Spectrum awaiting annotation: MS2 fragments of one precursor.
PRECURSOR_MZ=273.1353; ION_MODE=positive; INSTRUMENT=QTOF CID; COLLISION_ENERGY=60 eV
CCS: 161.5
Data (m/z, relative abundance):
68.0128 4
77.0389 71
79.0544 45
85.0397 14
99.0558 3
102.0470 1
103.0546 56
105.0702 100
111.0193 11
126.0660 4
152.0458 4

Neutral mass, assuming [M+H]+: 273.1353 - 1.0073 = 272.1280 Da.
Within 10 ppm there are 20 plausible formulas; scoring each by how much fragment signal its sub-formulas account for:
C11H17FN4O3 -1.6 ppm, 98%
C14H16N4O2 +2.6 ppm, 98%
C12H21N2O3P -3.5 ppm, 96%
C11H20N4O2S -9.8 ppm, 98%
Candidate C14H16N4O2 preferred (+2.6 ppm, RDBE 9); candidates such as C11H17FN4O3 achieve the same coverage only with more heteroatom kinds.
Fragment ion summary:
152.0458 C6H6N3O2+, loss of C8H11N
126.0660 C5H8N3O+, loss of C9H9NO
105.0702 C8H9+, loss of C6H8N4O2
103.0546 C8H7+, loss of C6H10N4O2
85.0397 C3H5N2O+, loss of C11H12N2O
79.0544 C6H7+, loss of C8H10N4O2
77.0389 C6H5+, loss of C8H12N4O2; phenyl
68.0128 C3H2NO+, loss of C11H15N3O
Proposed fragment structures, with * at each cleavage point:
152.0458 *C(=O)Nc1cc(OC)ncn1
126.0660 *Nc1cc(OC)ncn1
105.0702 *C(C)c1ccccc1
103.0546 *C(C)c1ccccc1
So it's COc1cc(NC(=O)NC(C)c2ccccc2)ncn1, which fits C14H16N4O2.
